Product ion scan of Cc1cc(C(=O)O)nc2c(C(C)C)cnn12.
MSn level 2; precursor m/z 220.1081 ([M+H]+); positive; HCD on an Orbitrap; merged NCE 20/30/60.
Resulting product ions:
66.0336; 7
79.0540; 3
80.0492; 3
93.0445; 8
119.0602; 6
131.0603; 9
132.0681; 20
134.0711; 3
146.0711; 7
147.0915; 8
158.0712; 10
159.0790; 19
174.1026; 16
192.1130; 100
220.1081; 79
